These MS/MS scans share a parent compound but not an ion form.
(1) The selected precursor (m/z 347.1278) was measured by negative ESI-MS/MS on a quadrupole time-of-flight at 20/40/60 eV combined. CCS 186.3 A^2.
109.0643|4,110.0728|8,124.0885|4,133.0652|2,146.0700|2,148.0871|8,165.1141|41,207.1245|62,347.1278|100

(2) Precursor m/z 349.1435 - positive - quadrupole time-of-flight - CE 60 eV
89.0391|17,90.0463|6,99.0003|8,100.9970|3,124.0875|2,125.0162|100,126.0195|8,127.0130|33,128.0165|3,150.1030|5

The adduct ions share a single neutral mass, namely 348.1351 from 347.1278 as [M-H]-; 348.1362 from 349.1435 as [M+H]+.
formula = C17H21ClN4O2
fragments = from the [M+H]+ precursor, 150.1030 C8H12N3+, 125.0162 C7H6Cl+, 89.0391 C7H5+
smiles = CCc1nnc2n1CC(NC(=O)COCc1ccccc1Cl)CC2
